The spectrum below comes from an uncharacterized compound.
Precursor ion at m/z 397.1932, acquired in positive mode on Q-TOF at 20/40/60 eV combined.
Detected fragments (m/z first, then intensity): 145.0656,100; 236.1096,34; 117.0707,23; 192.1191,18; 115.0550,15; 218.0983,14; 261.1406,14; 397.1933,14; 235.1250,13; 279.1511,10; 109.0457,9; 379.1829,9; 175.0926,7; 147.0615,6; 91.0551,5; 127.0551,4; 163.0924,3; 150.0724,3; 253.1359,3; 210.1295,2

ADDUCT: [M+H]+
FRAGMENTS: 261.1406 C15H18FN2O+, 236.1096 C13H15FNO2+, 235.1250 C13H16FN2O+, 218.0983 C13H13FNO+, 192.1191 C12H15FN+
DIAGNOSTIC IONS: 109.0457 = fluorobenzyl
FORMULA: C23H25FN2O3
SMILES: CC(NC(=O)N1CCC(O)(Cc2ccc(F)cc2)CC1)c1cc2ccccc2o1
NAME: N-[(1R)-1-(1-benzofuran-2-yl)ethyl]-4-[(4-fluorophenyl)methyl]-4-hydroxypiperidine-1-carboxamide
